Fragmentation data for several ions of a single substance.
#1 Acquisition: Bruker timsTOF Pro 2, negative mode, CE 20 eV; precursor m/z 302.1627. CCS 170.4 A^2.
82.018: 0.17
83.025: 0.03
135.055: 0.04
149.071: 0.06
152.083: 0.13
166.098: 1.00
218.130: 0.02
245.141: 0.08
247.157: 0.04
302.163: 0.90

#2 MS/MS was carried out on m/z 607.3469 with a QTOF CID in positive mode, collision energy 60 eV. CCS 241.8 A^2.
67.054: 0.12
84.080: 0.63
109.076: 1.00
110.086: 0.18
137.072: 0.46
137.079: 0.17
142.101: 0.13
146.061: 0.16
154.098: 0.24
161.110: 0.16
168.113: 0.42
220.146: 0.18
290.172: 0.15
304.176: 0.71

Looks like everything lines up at 303.1700 from 302.1627 as [M-H]-; 303.1698 from 607.3469 as [2M+H]+ neutral.
Best-fit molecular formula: C15H21N5O2
Which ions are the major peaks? from the [2M+H]+ precursor, 220.146 C12H18N3O+; 154.098 C7H12N3O+; 137.072 C7H9N2O+; 109.076 C6H9N2+; 84.080 C5H10N+
Tentative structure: C(C(=O)NC1CCCC1Oc1cn[nH]c1)c1cnn(C)c1C
